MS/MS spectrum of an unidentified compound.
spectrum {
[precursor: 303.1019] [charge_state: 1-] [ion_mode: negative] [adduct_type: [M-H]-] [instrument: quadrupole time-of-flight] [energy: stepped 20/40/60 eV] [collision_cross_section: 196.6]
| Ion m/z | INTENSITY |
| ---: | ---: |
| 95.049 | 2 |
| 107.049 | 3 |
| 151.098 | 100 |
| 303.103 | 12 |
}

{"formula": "C15H17ClN4O", "smiles": "O=C(Cc1ccc(Cl)cc1)N1CCC(c2nnc[nH]2)CC1", "name": "2-(4-chlorophenyl)-1-[4-(4H-1,2,4-triazol-3-yl)piperidin-1-yl]ethan-1-one"}
